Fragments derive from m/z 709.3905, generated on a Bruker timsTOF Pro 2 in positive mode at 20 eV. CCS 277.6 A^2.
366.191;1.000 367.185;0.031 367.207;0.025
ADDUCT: [2M+Na]+
FORMULA: C18H25N5O2
FRAGMENTS: 366.191 C18H25N5NaO2+
